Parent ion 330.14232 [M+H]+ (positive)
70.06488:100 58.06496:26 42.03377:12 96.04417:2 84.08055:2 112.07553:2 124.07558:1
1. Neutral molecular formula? C15H18F3N3O2
2. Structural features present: lactam; tertiary amine; pyridine; trifluoromethyl
3. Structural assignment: CN1CC(CN2CC(Oc3ccnc(C(F)(F)F)c3)C2)CC1=O
4. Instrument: Orbitrap ID-X
5. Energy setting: NCE 60
